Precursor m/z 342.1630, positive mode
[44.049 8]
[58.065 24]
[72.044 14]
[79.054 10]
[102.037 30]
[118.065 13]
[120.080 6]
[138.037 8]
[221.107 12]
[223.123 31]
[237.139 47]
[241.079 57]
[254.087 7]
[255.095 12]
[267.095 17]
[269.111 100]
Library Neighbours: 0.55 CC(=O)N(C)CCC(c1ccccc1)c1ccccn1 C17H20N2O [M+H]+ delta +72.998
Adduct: [M+H]+
Candidate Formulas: C18H25ClFNO2 (-0.2 ppm), C11H19N9O4 (-0.8 ppm), C19H23N3OS (-1.3 ppm), C14H23F4N3S (+2.5 ppm), C14H26F2NO4P (-3.0 ppm); 20 CHNOPSFCl formulas within 5 ppm
Formula: C19H23N3OS
Fragments: 269.111 C16H17N2S+; 267.095 C16H15N2S+; 241.079 C14H13N2S+; 223.123 C15H15N2+; 118.065 C8H8N+; 102.037 C4H8NS+; 72.044 C3H6NO+; 58.065 C3H8N+
Rdbe: 10
Smiles: C1CCCc2c1nc(-c1cccc(C)c1)nc2SCC(=O)N(C)C
Instrument: Orbitrap ID-X
Collision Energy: 60% (normalized)
